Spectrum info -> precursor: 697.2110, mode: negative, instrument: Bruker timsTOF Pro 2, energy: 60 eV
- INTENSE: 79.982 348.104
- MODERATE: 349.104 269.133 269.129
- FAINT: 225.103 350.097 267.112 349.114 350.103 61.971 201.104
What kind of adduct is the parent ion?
[2M-H]-
Based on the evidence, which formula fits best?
C16H19N3O4S
Which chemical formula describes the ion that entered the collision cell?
C32H37N6O8S2-
Which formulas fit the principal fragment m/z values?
79.982 H2NO2S-
Sum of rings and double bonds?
9
Q: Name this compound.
4-[2-(pyridin-4-yl)azepane-1-carbonyl]furan-2-sulfonamide
In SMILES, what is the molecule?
c1oc(S(N)(=O)=O)cc1C(=O)N1CCCCCC1c1ccncc1
